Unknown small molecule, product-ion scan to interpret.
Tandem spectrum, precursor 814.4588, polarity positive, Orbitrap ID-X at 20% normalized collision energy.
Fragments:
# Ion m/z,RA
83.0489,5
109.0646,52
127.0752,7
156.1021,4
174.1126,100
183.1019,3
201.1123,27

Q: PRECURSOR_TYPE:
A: [M+H]+
Q: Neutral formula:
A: C41H67NO15
Q: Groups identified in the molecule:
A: ester; lactone; aldehyde; alcohol; methoxy; tertiary amine
Q: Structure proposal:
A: CCC(=O)OC1CC(=O)OC(C)CC=CC=CC(O)C(C)CC(CC=O)C(OC2OC(C)C(OC3CC(C)(O)C(OC(=O)CC)C(C)O3)C(N(C)C)C2O)C1OC
Q: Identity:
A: Midecamycin
